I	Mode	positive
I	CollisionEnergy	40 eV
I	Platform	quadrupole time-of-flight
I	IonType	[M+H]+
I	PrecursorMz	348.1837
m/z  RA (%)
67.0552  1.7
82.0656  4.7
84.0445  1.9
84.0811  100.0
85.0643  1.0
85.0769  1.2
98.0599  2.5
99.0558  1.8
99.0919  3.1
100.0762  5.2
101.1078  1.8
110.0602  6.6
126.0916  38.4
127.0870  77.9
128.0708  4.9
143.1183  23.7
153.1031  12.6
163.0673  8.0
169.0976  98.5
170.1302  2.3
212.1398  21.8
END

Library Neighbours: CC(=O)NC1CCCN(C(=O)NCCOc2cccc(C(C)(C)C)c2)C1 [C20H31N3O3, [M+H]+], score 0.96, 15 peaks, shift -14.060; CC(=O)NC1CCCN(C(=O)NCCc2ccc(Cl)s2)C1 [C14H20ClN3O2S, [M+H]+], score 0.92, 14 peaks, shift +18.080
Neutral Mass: 347.1758
Formula: C17H22FN5O2
Smiles: CC(=O)NC1CCCN(C(=O)NCCNc2cccc(F)c2C#N)C1
